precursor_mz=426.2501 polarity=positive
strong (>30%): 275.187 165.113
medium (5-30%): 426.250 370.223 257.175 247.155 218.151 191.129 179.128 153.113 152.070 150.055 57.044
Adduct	[M+H]+
Formula	C23H31N5O3
Rdbe	11
Smiles	O1CCOc2cc(NC(=O)CCC3CCN(c4cc(NCCC)ncn4)CC3)ccc21
Instrument	Orbitrap ID-X
Collision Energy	NCE 60
